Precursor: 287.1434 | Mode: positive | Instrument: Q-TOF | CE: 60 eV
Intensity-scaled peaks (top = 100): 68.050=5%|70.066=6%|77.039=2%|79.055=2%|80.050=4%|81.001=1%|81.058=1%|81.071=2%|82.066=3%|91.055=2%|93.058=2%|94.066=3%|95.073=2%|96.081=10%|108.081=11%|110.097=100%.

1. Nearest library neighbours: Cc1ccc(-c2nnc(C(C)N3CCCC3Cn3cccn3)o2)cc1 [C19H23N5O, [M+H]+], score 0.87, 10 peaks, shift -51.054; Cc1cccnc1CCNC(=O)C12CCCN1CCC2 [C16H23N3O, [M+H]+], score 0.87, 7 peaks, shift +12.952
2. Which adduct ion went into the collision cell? [M+H]+
3. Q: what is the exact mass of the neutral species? 286.1351
4. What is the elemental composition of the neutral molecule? C13H22N2O3S
5. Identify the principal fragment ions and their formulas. 110.097 C7H12N+, 108.081 C7H10N+, 96.081 C6H10N+, 80.050 C5H6N+, 70.066 C4H8N+, 68.050 C4H6N+
6. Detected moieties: amide; sulfone; tertiary amine; pyrrolidine
7. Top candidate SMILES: CS(=O)(=O)C1(CNC(=O)C2CCCN2C2CC2)CC1
